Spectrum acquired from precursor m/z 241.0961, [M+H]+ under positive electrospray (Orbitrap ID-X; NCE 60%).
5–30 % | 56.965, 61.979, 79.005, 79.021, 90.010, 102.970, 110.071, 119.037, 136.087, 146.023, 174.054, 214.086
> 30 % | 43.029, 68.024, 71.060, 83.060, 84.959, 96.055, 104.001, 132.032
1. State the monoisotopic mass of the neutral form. 240.0890
2. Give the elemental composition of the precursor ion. C9H14ClN6+
3. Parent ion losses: CHN (hydrogen cyanide) to 214.086
4. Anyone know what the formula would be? C9H13ClN6
5. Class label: Triazines / Aminotriazines
6. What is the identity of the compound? Cyanazine
7. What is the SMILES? N#CC(C)(C)Nc1nc(Cl)nc(NCC)n1
